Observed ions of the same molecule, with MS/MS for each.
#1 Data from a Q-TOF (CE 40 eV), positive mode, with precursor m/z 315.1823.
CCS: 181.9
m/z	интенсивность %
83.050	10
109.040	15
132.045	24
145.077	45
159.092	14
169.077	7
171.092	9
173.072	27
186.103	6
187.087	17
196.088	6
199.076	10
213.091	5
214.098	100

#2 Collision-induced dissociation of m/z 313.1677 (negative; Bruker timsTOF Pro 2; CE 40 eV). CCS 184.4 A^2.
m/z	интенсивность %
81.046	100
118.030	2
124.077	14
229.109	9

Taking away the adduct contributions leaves 314.1750 from 315.1823 as [M+H]+; 314.1750 from 313.1677 as [M-H]-.
FORMULA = C17H22N4O2
FRAGMENTS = from the [M+H]+ precursor, 214.098 C12H12N3O+; 173.072 C10H9N2O+; 145.077 C9H9N2+; 132.045 C8H6NO+; 109.040 C5H5N2O+
SMILES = Cc1cc(C(=O)Nc2cccc(CN)c2)n(C2CCOCC2)n1
